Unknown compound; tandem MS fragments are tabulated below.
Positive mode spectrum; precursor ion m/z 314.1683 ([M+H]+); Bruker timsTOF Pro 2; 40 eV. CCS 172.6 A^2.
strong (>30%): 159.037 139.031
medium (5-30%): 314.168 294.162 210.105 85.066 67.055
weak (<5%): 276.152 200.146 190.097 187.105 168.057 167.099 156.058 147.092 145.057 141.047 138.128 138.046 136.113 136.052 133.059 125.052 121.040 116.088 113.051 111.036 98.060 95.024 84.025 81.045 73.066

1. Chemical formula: C15H21F2N3O2
2. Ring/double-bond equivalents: 6
3. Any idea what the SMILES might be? CC1(C)CN(C(=O)c2ccnn2CC(F)F)C2CCCC2O1
